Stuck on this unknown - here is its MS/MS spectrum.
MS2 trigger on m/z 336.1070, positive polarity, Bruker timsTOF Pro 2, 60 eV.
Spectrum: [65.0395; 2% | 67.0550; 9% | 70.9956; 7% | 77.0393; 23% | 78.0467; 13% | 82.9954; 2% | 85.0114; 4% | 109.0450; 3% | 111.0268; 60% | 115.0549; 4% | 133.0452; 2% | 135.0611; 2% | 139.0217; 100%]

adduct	[M+H]+
neutral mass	335.0991
precursor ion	C17H19FNO3S+
fragments	139.0217 C7H7OS+, 111.0268 C6H7S+, 109.0450 C7H6F+, 78.0467 C6H6+
diagnostic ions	109.0450 = fluorobenzyl
formula	C17H18FNO3S
rdbe	9
groups	carboxylic acid; amide; benzene ring; thiophene; aryl fluoride
smiles	Cc1cc(C(=O)NCC(Cc2cccc(F)c2)C(=O)O)c(C)s1
name	3-[(2,5-dimethylthiophen-3-yl)formamido]-2-[(3-fluorophenyl)methyl]propanoic acid
